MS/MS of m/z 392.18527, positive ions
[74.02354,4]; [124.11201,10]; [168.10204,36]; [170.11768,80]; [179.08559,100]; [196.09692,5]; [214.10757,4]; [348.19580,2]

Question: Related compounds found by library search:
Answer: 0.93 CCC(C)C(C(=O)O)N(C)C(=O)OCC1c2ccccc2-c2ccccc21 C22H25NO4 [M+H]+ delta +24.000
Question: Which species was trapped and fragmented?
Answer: [M+H]+
Question: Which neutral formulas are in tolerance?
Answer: C14H23F2N7O4 (+0.1 ppm), C24H25NO4 (-0.9 ppm), C19H26ClN5O2 (+1.3 ppm), C17H22F5N5 (-3.9 ppm), C12H28F2N5O5P (-4.1 ppm); 42 CHNOPSFCl formulas within 5 ppm
Question: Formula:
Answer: C24H25NO4
Question: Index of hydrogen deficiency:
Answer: 13
Question: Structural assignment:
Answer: O=C(O)C1CC2CCCCC2N1C(=O)OCC1c2ccccc2-c2ccccc21
Question: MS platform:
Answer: Orbitrap ID-X
Question: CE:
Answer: NCE 20
